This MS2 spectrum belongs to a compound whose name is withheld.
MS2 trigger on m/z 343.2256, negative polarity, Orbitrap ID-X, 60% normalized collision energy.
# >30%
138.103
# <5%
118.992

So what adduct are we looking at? [M-H]-. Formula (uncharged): C18H28N6O. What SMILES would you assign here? Cc1nccc(CNC(=O)Nc2cc(C(C)(C)C)nn2C(C)(C)C)n1.
